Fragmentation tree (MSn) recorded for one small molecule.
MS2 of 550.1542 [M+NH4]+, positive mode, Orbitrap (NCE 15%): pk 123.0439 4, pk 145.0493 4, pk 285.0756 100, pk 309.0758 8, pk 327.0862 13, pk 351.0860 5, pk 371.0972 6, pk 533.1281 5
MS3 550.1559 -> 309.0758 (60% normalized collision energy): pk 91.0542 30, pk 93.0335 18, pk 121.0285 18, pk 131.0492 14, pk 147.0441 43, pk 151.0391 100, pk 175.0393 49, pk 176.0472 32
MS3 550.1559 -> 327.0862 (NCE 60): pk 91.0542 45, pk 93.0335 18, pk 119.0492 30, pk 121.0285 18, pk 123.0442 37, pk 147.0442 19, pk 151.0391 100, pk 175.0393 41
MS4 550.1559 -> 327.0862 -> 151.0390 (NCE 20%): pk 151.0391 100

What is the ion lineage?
C25H28NO13+ -(C7H15NO8)-> C18H13O5+
C25H28NO13+ -(C7H13NO7)-> C18H15O6+ -(C10H8O3)-> C8H7O3+
Which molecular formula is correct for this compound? C25H24O13
Identified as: (-)-Maackiain-3-O-glucosyl-6''-O-malonate
SMILES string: O=C(O)CC(=O)OCC1OC(Oc2ccc3c(c2)OCC2c4cc5c(cc4OC32)OCO5)C(O)C(O)C1O
Natural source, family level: Fabaceae
